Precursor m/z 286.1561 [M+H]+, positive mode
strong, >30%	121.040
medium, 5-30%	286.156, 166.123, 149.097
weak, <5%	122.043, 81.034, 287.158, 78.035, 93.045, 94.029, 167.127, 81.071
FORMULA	C16H19N3O2
FRAGMENTS	166.123 C10H16NO+, 149.097 C10H13O+, 121.040 C6H5N2O+, 81.034 C5H5O+
GROUPS	urea, pyridine, piperidine, furan
SMILES	CC1CCN(C(=O)Nc2cccnc2)C(c2ccco2)C1
INSTRUMENT	Bruker timsTOF Pro 2
COLLISION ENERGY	20/40/60 eV combined
CCS	170.9
